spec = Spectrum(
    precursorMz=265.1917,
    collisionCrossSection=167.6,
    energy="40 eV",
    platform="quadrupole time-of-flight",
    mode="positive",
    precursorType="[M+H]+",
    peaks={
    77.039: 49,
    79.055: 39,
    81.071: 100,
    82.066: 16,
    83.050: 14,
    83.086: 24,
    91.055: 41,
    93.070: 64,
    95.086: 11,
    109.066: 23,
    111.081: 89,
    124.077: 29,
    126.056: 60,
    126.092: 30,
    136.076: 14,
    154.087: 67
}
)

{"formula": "C15H24N2O2", "fragments": "154.087 C8H12NO2+; 111.081 C7H11O+; 81.071 C6H9+", "smiles": "O=C(NC1CC12CCCC2)N1CCC2(CCOC2)C1"}
